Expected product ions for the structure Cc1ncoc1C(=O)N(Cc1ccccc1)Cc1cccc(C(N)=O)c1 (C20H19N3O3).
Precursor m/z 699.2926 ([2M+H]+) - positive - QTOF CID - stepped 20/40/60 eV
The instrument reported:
{"peakList": [[333.124, 100, "C20H17N2O3+"], [350.151, 85, "C20H20N3O3+"], [119.050, 20, "C8H7O+"], [91.054, 15, "C7H7+"], [200.071, 7, "C12H10NO2+"], [174.092, 4], [173.060, 3]]}
Ion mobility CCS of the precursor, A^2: 262.0
